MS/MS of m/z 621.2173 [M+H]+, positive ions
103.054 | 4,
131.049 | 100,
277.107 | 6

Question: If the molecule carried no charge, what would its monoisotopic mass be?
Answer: 620.2105
Question: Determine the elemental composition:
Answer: C30H36O14
Question: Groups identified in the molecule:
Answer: ester; ketone; alcohol; glycoside; benzene ring
Question: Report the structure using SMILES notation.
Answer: CC1=CC(=O)C2(OC3OC(C)C(O)C(OC(=O)C=Cc4ccccc4)C3O)C=COC(OC3OC(CO)C(O)C(O)C3O)C12
Question: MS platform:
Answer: Orbitrap ID-X
Question: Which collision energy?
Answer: 30% (normalized)
